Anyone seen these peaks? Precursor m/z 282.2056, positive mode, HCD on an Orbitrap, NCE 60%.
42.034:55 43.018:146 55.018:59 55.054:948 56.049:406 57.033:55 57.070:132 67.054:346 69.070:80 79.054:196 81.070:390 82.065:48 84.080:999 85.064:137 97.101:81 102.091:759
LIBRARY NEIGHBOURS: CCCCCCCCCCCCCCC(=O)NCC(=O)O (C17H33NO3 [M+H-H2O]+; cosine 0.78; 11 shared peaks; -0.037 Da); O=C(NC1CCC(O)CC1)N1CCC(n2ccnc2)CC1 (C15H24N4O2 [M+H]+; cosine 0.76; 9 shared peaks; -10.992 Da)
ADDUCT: [M+H]+
NEUTRAL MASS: 281.1991
CANDIDATE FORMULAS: C10H28N5O2P (+0.9 ppm), C14H29F2NS (-2.0 ppm), C16H27NO3 (-2.7 ppm), C9H24FN7O2 (+2.7 ppm); 5 CHNOPSFCl formulas within 5 ppm
FORMULA: C16H27NO3
NP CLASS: Alkaloids / Ornithine alkaloids / Pyrrolidine alkaloids
SMILES: N1(C(=O)C(C)C(=O)CCCCC=CC)CCCC1CO
